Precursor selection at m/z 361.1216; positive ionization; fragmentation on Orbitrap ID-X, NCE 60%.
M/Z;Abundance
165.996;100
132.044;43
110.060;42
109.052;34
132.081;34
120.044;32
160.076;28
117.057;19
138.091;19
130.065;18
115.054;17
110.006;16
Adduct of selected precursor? [M+H]+. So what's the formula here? C18H20N2O4S. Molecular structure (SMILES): CCOc1ccccc1NC(=O)c1ccccc1NS(=O)(=O)C1CC1.
